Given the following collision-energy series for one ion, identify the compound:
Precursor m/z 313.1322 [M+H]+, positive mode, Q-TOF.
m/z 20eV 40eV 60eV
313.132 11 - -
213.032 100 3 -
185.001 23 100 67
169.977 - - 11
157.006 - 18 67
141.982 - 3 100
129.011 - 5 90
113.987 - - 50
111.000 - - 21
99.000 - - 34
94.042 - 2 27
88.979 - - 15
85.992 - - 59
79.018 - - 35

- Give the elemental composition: C15H21ClN2O3
- Assigned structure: CCOc1c(Cl)cc(C(=O)N2CCNCC2C)cc1OC
